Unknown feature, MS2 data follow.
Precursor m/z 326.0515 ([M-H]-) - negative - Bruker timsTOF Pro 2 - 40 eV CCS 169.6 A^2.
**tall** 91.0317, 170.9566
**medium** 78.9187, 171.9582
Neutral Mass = 327.0582
Precursor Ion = C13H17BrN3O2-
Fragments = 170.9566 C5H4BrN2-; 91.0317 C5H3N2-; 78.9187 Br-
Diagnostic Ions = 78.9187 = bromide
Formula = C13H18BrN3O2
Rdbe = 6
Groups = alcohol, urea, pyridine, aryl bromide
Smiles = c1cncc(Br)c1NC(=O)NCC1(O)CCCCC1
Name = 1-(3-bromopyridin-4-yl)-3-[(1-hydroxycyclohexyl)methyl]urea
